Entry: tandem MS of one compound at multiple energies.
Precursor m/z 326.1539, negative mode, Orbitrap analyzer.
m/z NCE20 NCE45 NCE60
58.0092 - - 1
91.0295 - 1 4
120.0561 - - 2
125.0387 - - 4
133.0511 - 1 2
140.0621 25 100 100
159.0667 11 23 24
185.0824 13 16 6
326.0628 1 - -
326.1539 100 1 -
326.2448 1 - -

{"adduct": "[M-H]-", "fragments": "185.0824 C10H9N4-", "formula": "C16H18FN7", "smiles": "n1cnc(N2CCN(c3ncnc4cc[nH]c34)CC2)c(F)c1CC"}
